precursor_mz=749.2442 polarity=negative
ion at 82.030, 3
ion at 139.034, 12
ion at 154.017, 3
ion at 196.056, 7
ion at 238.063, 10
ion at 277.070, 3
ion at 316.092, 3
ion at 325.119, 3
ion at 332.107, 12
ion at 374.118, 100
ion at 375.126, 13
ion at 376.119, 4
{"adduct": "[2M-H]-", "formula": "C18H21N3O4S", "fragments": "374.118 C18H20N3O4S-; 139.034 C6H7N2S-", "smiles": "COc1ccc(CN(C(=O)c2csc(NC(C)=O)n2)C2CC2)c(OC)c1", "instrument": "Bruker timsTOF Pro 2", "collision_energy": "60 eV", "ccs": "252.3"}
